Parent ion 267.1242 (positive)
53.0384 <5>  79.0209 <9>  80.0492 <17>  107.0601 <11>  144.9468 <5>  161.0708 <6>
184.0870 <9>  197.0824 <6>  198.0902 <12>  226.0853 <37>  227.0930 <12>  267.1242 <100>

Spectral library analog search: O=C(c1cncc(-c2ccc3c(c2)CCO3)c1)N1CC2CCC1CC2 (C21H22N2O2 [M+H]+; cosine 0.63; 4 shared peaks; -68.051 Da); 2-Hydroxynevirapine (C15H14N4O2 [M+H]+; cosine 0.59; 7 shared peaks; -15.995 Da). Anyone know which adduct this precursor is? [M+H]+. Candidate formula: C15H14N4O. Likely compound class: Organic nitrogen compounds > Organonitrogen compounds > Amines. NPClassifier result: Alkaloids > Nicotinic acid alkaloids. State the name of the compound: 2-cyclopropyl-7-methyl-2,4,9,15-tetrazatricyclo[9.4.0.03,8]pentadeca-1(15),3(8),4,6,9,11,13-heptaen-10-ol. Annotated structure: C1CC1N1c2ncccc2C(=O)Nc2c(C)ccnc21. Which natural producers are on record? Stachybotrys chartarum, Corynandra viscosa. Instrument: Orbitrap ID-X. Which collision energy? NCE 20/45/60 merged.
